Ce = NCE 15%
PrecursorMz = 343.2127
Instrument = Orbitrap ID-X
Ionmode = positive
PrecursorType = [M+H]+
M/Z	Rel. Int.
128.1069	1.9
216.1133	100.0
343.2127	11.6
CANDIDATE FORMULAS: C15H31FO7 (+0.1 ppm), C19H26N4O2 (-0.4 ppm), C9H24F2N10O2 (+0.7 ppm), C16H30ClF3N2 (+1.4 ppm); 17 CHNOPSFCl formulas within 5 ppm
FORMULA: C19H26N4O2
SMILES: CCn1c(CCNC(=O)N2CCC3(CCO3)CC2)nc2ccccc21
